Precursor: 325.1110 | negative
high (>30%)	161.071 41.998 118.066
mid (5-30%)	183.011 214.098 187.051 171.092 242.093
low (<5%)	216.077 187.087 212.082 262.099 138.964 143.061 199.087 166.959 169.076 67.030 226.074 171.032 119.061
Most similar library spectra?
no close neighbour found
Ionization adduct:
[M-H]-
Neutral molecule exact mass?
326.1190
Formulas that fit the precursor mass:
C10H20F5N2O2P (+0.1 ppm), C9H17ClF2N8O (+0.3 ppm), C9H16F6N4O2 (+1.6 ppm), C14H16F2N4O3 (-2.4 ppm); 25 CHNOPSFCl formulas within 5 ppm
What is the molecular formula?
C14H16F2N4O3
Can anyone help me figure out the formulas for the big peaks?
214.098 C12H12N3O-, 187.051 C10H7N2O2-, 161.071 C9H9N2O-, 118.066 C8H8N-, 41.998 CNO-
Output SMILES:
C(C(F)F)C(N)C(=O)Nc1ccc(C2CC(=O)NC(=O)N2)cc1
Instrument:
Orbitrap ID-X
CE:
NCE 60%
